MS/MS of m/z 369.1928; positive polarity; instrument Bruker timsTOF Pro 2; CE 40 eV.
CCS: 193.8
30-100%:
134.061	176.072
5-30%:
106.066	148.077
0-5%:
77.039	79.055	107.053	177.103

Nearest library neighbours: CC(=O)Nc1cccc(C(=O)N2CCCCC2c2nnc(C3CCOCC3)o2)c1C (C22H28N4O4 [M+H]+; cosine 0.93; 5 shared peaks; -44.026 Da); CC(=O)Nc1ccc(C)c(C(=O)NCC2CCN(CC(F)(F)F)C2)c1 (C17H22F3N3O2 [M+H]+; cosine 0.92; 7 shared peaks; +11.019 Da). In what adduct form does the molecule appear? [M+H]+. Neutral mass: 368.1848. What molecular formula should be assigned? C20H24N4O3. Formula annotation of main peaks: 176.072 C10H10NO2+; 148.077 C9H10NO+; 134.061 C8H8NO+. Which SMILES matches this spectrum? CC(=O)Nc1cccc(C(=O)NCc2cccc(N3CCOCC3)n2)c1C.
